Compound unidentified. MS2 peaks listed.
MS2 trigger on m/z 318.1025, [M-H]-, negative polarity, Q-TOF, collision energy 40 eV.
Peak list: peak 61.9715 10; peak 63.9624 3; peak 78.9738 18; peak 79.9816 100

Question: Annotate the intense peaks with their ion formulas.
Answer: 79.9816 H2NO2S-, 78.9738 HNO2S-, 61.9715 NOS-
Question: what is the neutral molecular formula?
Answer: C14H17N5O2S
Question: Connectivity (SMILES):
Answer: N#Cc1c(N2CCC(CS(N)(=O)=O)CC2)nc2ccccn12
